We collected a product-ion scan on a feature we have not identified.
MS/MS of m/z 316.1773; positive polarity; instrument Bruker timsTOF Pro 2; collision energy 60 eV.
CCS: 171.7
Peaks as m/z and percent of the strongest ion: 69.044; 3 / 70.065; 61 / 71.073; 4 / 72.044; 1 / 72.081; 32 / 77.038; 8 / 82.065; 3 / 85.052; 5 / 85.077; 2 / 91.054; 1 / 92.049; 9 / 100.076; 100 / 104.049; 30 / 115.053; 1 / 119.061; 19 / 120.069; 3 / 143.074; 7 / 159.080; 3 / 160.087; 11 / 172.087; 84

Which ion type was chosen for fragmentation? [M+H]+. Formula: C16H21N5O2. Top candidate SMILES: CN1CCOC(C(=O)NCCc2nc(-c3ccccc3)n[nH]2)C1.
